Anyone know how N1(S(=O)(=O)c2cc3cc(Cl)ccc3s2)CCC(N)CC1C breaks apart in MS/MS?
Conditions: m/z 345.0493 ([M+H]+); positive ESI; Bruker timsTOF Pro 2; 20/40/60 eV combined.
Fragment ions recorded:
# BIG PEAKS, >30%
123.000	166.972 [C8H4ClS+]	230.934 [C8H4ClO2S2+]	328.023 [C14H15ClNO2S2+]
# MID-SIZE PEAKS, 5-30%
154.972	259.961 [C9H7ClNO2S2+]	273.976 [C10H9ClNO2S2+]	345.050 [C14H18ClN2O2S2+]
